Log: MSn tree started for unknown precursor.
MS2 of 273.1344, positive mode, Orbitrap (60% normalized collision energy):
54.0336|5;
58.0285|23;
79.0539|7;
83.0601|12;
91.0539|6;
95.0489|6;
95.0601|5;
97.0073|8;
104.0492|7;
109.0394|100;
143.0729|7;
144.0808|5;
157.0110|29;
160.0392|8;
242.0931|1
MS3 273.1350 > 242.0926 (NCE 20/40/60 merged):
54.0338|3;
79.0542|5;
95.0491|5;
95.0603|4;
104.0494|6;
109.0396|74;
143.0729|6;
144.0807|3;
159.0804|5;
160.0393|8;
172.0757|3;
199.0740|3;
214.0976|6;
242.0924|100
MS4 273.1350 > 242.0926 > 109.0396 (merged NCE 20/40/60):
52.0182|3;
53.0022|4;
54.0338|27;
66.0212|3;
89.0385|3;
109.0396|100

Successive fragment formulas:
C14H17N4O2+ -(CH5N)-> C13H12N3O2+ -(C8H7NO)-> C5H5N2O+
What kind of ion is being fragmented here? [M+H]+
What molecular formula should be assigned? C14H16N4O2
Canonical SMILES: CNC(=O)c1ccc(C)c(NC(=O)c2ccnn2C)c1
